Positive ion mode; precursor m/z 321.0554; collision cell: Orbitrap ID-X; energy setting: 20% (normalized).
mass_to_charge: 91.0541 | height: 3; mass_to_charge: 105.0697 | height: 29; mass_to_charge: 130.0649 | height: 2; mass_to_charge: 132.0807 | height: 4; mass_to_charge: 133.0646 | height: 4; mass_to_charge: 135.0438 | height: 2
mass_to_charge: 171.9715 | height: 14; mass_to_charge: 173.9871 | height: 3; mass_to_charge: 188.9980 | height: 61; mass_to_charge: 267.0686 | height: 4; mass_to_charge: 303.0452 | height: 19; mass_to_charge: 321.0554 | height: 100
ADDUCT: [M+H]+
FORMULA: C16H14Cl2N2O
FRAGMENTS: 303.0452 C16H13Cl2N2+; 188.9980 C7H7Cl2N2+; 105.0697 C8H9+
SMILES: c1ccc(Cl)c(Cl)c1C=NNC(=O)CCc1ccccc1
